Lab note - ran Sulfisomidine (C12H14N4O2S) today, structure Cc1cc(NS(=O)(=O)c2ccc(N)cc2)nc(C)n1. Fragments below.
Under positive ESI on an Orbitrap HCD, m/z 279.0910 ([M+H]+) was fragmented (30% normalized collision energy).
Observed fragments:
Mass:
92.0493 108.0442 122.0711 124.0867 156.0111 186.0330 204.0435 279.0906
Rel. Int.:
8 10 2 100 19 12 21 9
ann:
[C6H6N+] - [C6H8N3+] [C6H10N3+] [C6H6NO2S+] [C6H8N3O2S+] - [C12H15N4O2S+]
